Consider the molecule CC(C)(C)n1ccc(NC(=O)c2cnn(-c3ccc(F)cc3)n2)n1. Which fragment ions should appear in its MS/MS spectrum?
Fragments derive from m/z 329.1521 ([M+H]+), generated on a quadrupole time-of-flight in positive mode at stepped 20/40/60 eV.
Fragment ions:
peaks:
  273.0899: 999  # C12H10FN6O+
  255.0791: 523  # C12H8FN6+
  190.0420: 252  # C9H5FN3O+
  134.0411: 58
  107.0284: 56
  135.0359: 48
Ion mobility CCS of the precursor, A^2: 174.7
